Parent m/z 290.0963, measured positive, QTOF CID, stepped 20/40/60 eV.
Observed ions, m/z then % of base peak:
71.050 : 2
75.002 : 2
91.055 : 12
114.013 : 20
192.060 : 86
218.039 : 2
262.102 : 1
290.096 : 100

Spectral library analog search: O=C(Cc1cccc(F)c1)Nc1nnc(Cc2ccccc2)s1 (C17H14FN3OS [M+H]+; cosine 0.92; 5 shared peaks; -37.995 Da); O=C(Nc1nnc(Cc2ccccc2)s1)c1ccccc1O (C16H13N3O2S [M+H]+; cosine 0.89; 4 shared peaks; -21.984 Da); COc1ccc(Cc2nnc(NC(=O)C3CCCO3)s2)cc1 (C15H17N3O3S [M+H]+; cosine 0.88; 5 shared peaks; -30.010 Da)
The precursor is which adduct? [M+H]+
Which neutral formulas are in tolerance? C14H15N3O2S (+1.8 ppm), C11H16FN3O3S (-2.1 ppm), C11H14ClF2N5 (-5.4 ppm), C7H15F3N5O2P (-8.7 ppm); 40 CHNOPSFCl formulas within 10 ppm
Write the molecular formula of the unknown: C14H15N3O2S
Which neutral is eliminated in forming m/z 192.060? C5H6O2
Best-matching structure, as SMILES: O=C(Nc1nnc(Cc2ccccc2)s1)C1CCCO1
